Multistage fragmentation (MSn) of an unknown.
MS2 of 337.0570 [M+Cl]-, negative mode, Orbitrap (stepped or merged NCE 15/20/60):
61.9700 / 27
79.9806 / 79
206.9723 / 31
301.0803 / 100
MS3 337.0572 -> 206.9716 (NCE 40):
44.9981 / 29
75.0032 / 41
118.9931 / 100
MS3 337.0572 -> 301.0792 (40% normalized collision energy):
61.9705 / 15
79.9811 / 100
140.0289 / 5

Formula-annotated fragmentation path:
C11H18ClN4O2S2- -(ClH)-> C11H17N4O2S2-
Best-fit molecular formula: C11H18N4O2S2
Identify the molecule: [1-(3-cyclopropyl-1,2,4-thiadiazol-5-yl)piperidin-3-yl]methanesulfonamide
Which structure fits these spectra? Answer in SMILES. NS(=O)(=O)CC1CCCN(c2nc(C3CC3)ns2)C1
